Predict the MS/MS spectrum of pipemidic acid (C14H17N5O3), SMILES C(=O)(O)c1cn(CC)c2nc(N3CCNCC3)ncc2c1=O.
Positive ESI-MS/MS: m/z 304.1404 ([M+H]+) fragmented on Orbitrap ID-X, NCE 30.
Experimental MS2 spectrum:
strong (>30%): 217.1081 [C11H13N4O+]
medium (5-30%): 189.0769 [C9H9N4O+] 243.1237 [C13H15N4O+] 261.0977 [C12H13N4O3+] 304.1403 [C14H18N5O3+]
weak (<5%): 70.0650 [C4H8N+] 191.0925 [C9H11N4O+] 260.1502 [C13H18N5O+]
